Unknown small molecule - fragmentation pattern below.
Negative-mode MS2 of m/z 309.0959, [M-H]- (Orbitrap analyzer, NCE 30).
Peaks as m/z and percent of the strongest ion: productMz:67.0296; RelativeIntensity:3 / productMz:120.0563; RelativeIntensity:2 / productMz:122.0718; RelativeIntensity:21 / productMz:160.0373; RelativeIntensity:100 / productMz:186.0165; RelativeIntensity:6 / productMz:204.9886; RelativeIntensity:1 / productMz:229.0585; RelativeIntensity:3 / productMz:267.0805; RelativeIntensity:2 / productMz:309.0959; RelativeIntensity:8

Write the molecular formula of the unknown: C14H13F3N4O
Resolved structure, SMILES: n12cncc1CN(C(=O)Nc1ccccc1C(F)(F)F)CC2
